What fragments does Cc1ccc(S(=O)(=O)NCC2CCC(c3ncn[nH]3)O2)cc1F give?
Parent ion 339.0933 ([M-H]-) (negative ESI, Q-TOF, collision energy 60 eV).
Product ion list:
MZ	INTENSITY
109.045	1.00
108.056	0.84
124.056	0.55
188.019	0.22
89.039	0.18
173.007	0.16
79.980	0.11
107.048	0.09
125.041	0.09
104.050	0.06
77.965	0.03
103.042	0.02
81.031	0.02
78.972	0.02
102.034	0.02
Ion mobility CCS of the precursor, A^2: 174.6
